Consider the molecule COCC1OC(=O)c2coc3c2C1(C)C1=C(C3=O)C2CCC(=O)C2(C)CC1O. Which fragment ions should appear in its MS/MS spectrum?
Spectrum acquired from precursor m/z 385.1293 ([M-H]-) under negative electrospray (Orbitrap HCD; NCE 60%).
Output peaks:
252.078 999 C16H12O3-
267.101 750 C17H15O3-
239.107 541 C16H15O2-
251.070 304 C16H11O3-
281.081 192 C17H13O4-
224.084 111 C15H12O2-
99.009 106 C4H3O3-
223.076 75 C15H11O2-
326.114 73 C19H18O5-
253.086 54 C16H13O3-
211.112 49 C15H15O-
211.076 31 C14H11O2-
